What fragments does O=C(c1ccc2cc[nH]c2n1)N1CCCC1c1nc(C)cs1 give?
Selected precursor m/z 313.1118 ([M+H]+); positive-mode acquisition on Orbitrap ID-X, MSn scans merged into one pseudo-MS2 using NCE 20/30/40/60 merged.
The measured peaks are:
44.9794 133
53.0385 40 C4H5+
63.0229 55
70.9950 74
72.0027 69
73.0106 45
112.0215 77 C5H6NS+
117.0447 147 C7H5N2+
135.0552 305
136.0215 116 C7H6NS+
137.0293 387 C7H7NS+
150.0372 45 C8H8NS+
152.0528 999 C8H10NS+
162.0661 66 C8H8N3O+
313.1118 99 C16H17N4OS+
